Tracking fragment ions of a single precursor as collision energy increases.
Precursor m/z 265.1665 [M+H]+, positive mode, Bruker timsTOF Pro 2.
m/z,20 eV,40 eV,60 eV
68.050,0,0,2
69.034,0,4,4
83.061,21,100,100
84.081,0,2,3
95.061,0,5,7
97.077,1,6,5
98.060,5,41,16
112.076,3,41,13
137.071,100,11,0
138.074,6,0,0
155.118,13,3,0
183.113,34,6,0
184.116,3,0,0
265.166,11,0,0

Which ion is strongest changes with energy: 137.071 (C7H9N2O+) at the low end, 83.061 (C4H7N2+) at the high end.
Peak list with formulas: 183.113 C9H15N2O2+; 155.118 C8H15N2O+; 137.071 C7H9N2O+; 112.076 C6H10NO+; 98.060 C5H8NO+; 83.061 C4H7N2+. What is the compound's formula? C13H20N4O2. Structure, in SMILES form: Cc1cnn(CCC(=O)N2CCNC(=O)C2(C)C)c1. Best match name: 3,3-dimethyl-4-[3-(4-methyl-1H-pyrazol-1-yl)propanoyl]piperazin-2-one.
